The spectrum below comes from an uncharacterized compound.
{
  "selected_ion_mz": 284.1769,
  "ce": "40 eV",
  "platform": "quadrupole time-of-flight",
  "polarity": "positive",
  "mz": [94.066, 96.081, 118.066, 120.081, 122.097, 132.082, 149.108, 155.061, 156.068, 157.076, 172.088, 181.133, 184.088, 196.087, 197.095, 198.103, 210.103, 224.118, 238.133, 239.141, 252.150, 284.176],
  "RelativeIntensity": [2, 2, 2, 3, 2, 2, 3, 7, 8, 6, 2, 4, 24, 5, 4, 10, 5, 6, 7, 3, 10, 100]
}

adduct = [M+H]+
formula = C17H21N3O
groups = methoxy; aniline nitrogen; benzene ring; piperidine; pyrimidine
smiles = COCC1CCN(c2ccnc(-c3ccccc3)n2)CC1
name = 4-[4-(methoxymethyl)piperidin-1-yl]-2-phenylpyrimidine
